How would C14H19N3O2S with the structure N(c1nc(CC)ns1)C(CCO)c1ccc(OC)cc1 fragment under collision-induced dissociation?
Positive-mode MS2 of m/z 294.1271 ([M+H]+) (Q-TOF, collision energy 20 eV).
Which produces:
121.065:52 130.044:8 135.081:36 147.081:4 165.091:100
Ion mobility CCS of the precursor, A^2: 166.8
